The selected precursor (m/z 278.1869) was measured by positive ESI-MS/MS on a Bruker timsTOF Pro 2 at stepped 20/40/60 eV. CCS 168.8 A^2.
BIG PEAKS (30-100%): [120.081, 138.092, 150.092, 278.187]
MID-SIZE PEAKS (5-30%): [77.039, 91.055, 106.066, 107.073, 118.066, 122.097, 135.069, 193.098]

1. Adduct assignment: [M+H]+
2. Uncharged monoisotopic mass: 277.1790
3. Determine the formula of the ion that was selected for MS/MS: C15H24N3O2+
4. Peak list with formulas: 193.098 C10H13N2O2+; 150.092 C9H12NO+; 138.092 C8H12NO+; 135.069 C8H9NO+; 122.097 C8H12N+; 120.081 C8H10N+; 107.073 C7H9N+; 106.066 C7H8N+
5. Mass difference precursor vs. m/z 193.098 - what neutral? C5H11N
6. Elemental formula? C15H23N3O2
7. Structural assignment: COc1nc(C)cc(C)c1CNC(=O)NC1CCCC1
